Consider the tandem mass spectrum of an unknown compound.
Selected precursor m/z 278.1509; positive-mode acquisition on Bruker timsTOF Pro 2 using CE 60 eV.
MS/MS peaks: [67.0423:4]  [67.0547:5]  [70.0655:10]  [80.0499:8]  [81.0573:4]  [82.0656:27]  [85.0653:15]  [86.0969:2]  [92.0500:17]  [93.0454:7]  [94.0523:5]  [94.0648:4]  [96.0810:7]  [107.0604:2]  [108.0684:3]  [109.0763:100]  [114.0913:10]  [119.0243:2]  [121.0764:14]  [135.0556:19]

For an [M+H]+ ion, the uncharged species has mass 278.1509 - 1.0073 = 277.1436 Da.
Mass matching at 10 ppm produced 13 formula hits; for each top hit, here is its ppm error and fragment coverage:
C14H19N3O3 +3.5 ppm, 92%
C12H21F2N3S +4.3 ppm, 75%
C12H16FN7 -5.4 ppm, 79%
C8H20N7O2P +7.3 ppm, 89%
C9H17F2N7O -9.5 ppm, 88%
On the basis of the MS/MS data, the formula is C14H19N3O3 (+3.5 ppm; 7 rings and double bonds).
Given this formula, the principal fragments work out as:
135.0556 C7H7N2O+, loss of C7H13NO2
121.0764 C7H9N2+, loss of C7H11NO3
109.0763 C6H9N2+, loss of C8H11NO3
92.0500 C6H6N+, loss of C8H14N2O3
85.0653 C5H9O+, loss of C9H11N3O2
82.0656 C5H8N+, loss of C9H12N2O3
70.0655 C4H8N+, loss of C10H12N2O3
Bond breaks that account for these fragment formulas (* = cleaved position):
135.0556 *C(=O)Nc1ccc(C)nc1
109.0763 *Nc1ccc(C)nc1
92.0500 *c1ccc(C)nc1
85.0653 *CCCCC(*)O
Spectrum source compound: Cc1ccc(NC(=O)CN2CCCCC(O)C2=O)cn1, C14H19N3O3.
